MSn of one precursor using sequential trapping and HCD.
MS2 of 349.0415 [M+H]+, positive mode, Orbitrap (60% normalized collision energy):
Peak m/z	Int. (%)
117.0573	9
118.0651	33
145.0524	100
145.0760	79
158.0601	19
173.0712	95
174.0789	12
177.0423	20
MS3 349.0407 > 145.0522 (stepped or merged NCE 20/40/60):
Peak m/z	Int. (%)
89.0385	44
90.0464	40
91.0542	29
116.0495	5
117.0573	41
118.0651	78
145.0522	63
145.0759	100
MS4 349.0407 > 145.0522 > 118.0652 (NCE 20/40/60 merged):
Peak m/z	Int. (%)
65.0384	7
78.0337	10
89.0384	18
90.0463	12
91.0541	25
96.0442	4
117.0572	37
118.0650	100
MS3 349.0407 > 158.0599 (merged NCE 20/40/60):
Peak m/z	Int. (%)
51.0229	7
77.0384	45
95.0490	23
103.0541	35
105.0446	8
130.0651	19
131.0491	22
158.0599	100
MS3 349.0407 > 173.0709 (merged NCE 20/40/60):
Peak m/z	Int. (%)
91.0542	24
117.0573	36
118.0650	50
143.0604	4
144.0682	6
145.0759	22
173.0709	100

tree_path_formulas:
C16H14ClN2O3S+ -(C6H6ClNO2S)-> C10H8NO+
C16H14ClN2O3S+ -(C6H5ClO2S)-> C10H9N2O+
FORMULA: C16H13ClN2O3S
SMILES: O=S(=O)(NCc1ccc(-c2ccoc2)nc1)c1ccccc1Cl
